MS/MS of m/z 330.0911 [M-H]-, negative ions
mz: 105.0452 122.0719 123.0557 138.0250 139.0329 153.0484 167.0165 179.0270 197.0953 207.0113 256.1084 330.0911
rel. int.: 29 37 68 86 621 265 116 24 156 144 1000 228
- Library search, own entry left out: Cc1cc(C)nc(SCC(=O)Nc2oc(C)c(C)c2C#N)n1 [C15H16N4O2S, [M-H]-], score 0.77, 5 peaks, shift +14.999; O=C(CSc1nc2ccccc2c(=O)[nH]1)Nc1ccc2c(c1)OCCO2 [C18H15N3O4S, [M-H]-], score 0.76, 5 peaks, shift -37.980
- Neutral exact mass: 331.0991
- Top-ranked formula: C16H17N3O3S
- Which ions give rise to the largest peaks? 207.0113 C10H7O3S-; 153.0484 C7H9N2S-; 139.0329 C6H7N2S-; 138.0250 C6H6N2S-
- Identify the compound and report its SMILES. COC(=O)c1cccc(NC(=O)CSc2cc(C)nc(C)n2)c1
- Which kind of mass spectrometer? Orbitrap ID-X
- Energy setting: NCE 20/30/60 merged
